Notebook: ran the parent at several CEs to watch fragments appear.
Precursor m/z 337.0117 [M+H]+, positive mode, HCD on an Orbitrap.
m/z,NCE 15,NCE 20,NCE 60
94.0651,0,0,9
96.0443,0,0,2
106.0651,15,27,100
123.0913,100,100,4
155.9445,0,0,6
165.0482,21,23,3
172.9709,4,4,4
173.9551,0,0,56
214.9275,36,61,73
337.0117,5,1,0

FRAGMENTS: 214.9275 C6H4BrN2S+; 165.0482 C8H9N2S+; 106.0651 C7H8N+
FORMULA: C13H13BrN4S
SMILES: SC(=NCCc1ccccn1)Nc1ccc(Br)cn1
